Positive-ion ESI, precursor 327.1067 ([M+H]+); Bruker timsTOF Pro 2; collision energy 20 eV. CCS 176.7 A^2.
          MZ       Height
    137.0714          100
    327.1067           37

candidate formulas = C14H13F3N4O2 (+1.1 ppm), C17H20F2S2 (+6.1 ppm), C12H12F6N4 (+8.6 ppm), C14H18F4O2S (+9.4 ppm), C12H21ClFN2O3P (+9.8 ppm); 70 CHNOPSFCl formulas within 10 ppm
formula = C14H13F3N4O2
precursor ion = C14H14F3N4O2+
smiles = O=C(NCc1cc2n(n1)CCCO2)c1ccc(C(F)(F)F)nc1
